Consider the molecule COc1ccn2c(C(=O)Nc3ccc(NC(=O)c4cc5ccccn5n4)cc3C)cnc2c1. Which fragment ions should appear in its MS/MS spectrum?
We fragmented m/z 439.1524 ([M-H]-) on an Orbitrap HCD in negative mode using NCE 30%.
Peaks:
strong (>30%): 147.0558 291.0888
medium (5-30%): 117.0453 132.0324 439.1544
